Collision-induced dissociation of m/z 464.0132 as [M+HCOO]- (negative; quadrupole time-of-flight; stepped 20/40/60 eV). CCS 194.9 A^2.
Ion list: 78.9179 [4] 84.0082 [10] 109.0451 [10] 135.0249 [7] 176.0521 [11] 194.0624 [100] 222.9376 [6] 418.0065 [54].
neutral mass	419.0144
precursor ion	C18H15BrF4NO4-
fragments	418.0065 C17H13BrF4NO2-, 194.0624 C10H9FNO2-, 176.0521 C10H7FNO-
neutral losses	CH2O2 (formic acid from the adduct) to 418.0065
diagnostic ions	78.9179 = bromide
formula	C17H14BrF4NO2
rdbe	9
groups	amide, alcohol, benzene ring, trifluoromethyl, aryl fluoride, aryl bromide
smiles	O=C(Cc1ccc(F)cc1)NC(CO)c1ccc(Br)cc1C(F)(F)F
